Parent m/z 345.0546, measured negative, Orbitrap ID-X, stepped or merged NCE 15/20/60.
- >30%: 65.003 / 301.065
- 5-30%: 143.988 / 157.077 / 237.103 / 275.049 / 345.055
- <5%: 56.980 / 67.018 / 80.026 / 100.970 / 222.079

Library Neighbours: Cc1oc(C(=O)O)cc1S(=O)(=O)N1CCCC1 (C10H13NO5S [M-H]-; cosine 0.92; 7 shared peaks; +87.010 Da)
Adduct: [M-H]-
Neutral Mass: 346.0623
Candidate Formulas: C15H16ClFO6 (-0.2 ppm), C18H11N4O2P (-0.2 ppm), C16H14N2O5S (-1.3 ppm), C9H8F6N6O2 (+1.7 ppm), C10H16ClF5O5 (+3.6 ppm); 60 CHNOPSFCl formulas within 5 ppm
Formula: C16H14N2O5S
Fragments: 301.065 C15H13N2O3S-, 275.049 C13H11N2O3S-, 157.077 C10H9N2-, 143.988 C5H4O3S-, 80.026 C5H4O-, 67.018 C4H3O-, 65.003 C4HO-
Smiles: Cc1oc(C(=O)O)cc1S(=O)(=O)N(C)c1cccc2cccnc12
